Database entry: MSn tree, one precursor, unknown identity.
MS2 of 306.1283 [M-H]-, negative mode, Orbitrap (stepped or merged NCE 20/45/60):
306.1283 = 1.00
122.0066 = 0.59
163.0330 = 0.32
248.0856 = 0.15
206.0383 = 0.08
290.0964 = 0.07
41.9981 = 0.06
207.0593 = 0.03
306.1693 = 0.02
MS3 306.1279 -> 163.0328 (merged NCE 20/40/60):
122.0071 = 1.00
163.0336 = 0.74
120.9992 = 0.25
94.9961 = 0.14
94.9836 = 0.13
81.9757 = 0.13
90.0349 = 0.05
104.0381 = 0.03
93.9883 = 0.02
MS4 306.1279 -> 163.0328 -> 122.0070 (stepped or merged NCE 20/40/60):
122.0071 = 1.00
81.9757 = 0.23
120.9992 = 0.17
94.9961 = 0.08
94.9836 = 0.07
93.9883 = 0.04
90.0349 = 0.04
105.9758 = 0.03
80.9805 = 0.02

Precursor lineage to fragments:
C15H20N3O2S- -(C7H13NO2)-> C8H7N2S- -(C2H3N)-> C6H4NS-
Q: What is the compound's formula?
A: C15H21N3O2S
Q: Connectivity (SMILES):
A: Cc1nc(-c2c[nH]c(C(=O)NC(C)(C)C(C)(C)O)c2)cs1
